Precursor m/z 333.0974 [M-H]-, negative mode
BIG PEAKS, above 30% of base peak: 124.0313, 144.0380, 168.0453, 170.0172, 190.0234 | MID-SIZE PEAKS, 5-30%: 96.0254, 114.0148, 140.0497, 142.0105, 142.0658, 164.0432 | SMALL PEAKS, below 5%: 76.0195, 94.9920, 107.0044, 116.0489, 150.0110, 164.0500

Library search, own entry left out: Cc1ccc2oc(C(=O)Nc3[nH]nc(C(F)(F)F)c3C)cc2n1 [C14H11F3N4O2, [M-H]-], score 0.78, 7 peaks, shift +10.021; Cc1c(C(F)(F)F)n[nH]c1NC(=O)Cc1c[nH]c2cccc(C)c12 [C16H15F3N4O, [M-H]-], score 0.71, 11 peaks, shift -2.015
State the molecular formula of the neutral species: C16H13F3N4O
Neutral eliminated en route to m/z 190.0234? C10H9N
Propose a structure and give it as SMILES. Cc1c(C(F)(F)F)n[nH]c1NC(=O)Cc1cnc2ccccc2c1
Which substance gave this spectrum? N-[4-methyl-3-(trifluoromethyl)-1H-pyrazol-5-yl]-2-(quinolin-3-yl)acetamide
Instrument: Bruker timsTOF Pro 2
Which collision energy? 60 eV
CCS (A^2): 176.6
